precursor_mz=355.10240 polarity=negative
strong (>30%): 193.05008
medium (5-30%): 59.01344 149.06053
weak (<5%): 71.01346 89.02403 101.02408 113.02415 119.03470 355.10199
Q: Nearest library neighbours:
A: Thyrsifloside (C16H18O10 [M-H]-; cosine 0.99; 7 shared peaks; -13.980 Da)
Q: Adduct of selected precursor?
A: [M-H]-
Q: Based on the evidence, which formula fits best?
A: C16H20O9
Q: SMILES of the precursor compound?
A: COc1ccc(C=CC(=O)O)c(OC2OC(CO)C(O)C(O)C2O)c1
Q: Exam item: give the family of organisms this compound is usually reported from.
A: Asteraceae
Q: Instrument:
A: Orbitrap ID-X
Q: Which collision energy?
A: 20% (normalized)
